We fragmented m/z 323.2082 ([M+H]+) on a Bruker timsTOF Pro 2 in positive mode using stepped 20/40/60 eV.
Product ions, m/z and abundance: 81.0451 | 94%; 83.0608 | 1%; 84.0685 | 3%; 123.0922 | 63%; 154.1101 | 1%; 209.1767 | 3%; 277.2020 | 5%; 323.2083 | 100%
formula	C16H26N4O3
smiles	C(c1ccn(C(C)C)n1)N1CCN(C2(C(=O)O)CCOC2)CC1
